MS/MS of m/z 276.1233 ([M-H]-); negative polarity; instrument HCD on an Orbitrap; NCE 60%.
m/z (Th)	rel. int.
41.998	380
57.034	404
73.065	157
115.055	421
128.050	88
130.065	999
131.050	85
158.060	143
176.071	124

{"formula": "C15H19NO4", "name": "Boc-D-Tic-OH", "smiles": "O=C(O)C1Cc2ccccc2CN1C(=O)OC(C)(C)C"}
